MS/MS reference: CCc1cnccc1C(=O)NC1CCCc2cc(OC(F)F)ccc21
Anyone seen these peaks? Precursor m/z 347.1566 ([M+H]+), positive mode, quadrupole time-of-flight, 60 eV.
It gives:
77.038 8 C6H5+
78.034 13 C5H4N+
79.041 23 C5H5N+
79.054 7 C6H7+
80.049 10 C5H6N+
93.057 76 C6H7N+
106.065 100 C7H8N+
108.068 39 C6H8N2+
108.081 27 C7H10N+
119.060 21 C7H7N2+
123.092 12 C7H11N2+
129.070 8 C10H9+
134.060 77 C8H8NO+
136.063 17 C7H8N2O+
147.081 19 C10H11O+
151.087 77 C8H11N2O+
